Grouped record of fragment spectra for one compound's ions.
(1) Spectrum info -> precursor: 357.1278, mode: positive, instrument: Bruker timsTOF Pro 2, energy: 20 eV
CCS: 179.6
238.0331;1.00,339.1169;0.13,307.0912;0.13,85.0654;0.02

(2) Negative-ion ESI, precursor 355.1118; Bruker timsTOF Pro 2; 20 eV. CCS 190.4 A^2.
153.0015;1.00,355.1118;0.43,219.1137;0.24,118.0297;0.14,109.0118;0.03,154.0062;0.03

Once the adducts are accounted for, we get 356.1205 from 357.1278 as [M+H]+, 356.1191 from 355.1118 as [M-H]-.
Formula: C19H20N2O3S
Fragments: from the [M+H]+ precursor, 339.1169 C19H19N2O2S+; 307.0912 C18H15N2OS+; 238.0331 C14H8NOS+
Name: 2-[(2-cyanophenyl)sulfanyl]-N-(2-hydroxy-3-methoxy-2-methylpropyl)benzamide
Smiles: COCC(C)(O)CNC(=O)c1ccccc1Sc1ccccc1C#N
